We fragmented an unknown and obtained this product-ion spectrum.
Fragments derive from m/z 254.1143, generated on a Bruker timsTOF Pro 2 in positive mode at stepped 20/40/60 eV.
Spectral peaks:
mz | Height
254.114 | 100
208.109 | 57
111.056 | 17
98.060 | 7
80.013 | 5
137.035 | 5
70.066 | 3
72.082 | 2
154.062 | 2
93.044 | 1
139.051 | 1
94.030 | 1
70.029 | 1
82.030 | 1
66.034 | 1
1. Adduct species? [M+H]+
2. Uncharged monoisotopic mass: 253.1063
3. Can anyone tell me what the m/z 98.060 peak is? C5H8NO+
4. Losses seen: CH2O2 (formic acid (or H2O + CO)) to 208.109
5. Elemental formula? C11H15N3O4
6. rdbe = 6
7. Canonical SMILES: c1cc(C(=O)NC(C(=O)O)C(C)C)nn(C)c1=O
